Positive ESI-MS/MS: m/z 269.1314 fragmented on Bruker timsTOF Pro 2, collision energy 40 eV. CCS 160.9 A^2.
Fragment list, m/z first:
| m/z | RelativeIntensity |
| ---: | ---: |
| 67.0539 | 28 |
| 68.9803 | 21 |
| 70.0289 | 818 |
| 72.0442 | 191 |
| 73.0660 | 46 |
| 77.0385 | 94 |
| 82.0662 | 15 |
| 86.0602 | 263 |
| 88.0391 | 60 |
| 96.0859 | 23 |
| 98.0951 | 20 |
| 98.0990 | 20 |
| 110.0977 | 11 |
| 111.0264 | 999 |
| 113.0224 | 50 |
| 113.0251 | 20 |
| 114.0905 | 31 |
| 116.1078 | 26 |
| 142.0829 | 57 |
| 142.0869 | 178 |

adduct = [M+H]+
neutral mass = 268.1245
formula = C13H20N2O2S
fragments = 142.0869 C7H12NO2+; 111.0264 C6H7S+; 86.0602 C4H8NO+; 72.0442 C3H6NO+; 70.0289 C3H4NO+
rdbe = 5
groups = urea, morpholine, thiophene
smiles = Cc1ccsc1CNC(=O)N1CCOC(C)C1C
